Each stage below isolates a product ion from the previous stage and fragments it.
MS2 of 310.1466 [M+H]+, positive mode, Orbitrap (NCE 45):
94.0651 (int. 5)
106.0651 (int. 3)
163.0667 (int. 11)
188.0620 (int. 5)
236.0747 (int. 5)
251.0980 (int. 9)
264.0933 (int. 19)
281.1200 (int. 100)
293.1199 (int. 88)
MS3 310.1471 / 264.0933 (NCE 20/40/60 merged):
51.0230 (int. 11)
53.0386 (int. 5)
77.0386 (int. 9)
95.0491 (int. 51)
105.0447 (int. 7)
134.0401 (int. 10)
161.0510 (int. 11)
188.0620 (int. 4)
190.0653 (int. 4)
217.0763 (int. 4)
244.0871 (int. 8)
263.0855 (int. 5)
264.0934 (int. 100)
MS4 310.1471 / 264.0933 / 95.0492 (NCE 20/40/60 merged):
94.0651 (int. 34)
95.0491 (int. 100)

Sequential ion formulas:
C17H17FN5+, minus CH6N2 gives C16H11FN3+
1. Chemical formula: C17H16FN5
2. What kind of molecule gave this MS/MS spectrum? Benzenoids > Benzene and substituted derivatives > Phenylmethylamines
3. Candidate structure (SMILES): c1cc(CN)ccc1Nc1ncc(F)c(Nc2ccccc2)n1
